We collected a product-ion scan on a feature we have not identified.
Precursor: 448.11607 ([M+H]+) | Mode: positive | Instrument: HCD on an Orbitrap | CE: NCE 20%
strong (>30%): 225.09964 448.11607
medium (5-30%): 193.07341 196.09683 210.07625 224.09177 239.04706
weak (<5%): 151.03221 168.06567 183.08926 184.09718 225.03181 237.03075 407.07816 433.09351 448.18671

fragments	239.04706 C12H12ClO3+, 225.09964 C11H15NO4+, 224.09177 C11H14NO4+, 210.07625 C10H12NO4+, 196.09683 C10H14NO3+, 193.07341 C10H11NO3+, 184.09718 C9H14NO3+, 183.08926 C9H13NO3+
formula	C22H22ClNO7
rdbe	12
groups	amide; methoxy; benzene ring; aryl chloride
smiles	C(=O)(COc1cc2oc(=O)c(C)c(C)c2cc1Cl)Nc1cc(OC)c(OC)c(OC)c1
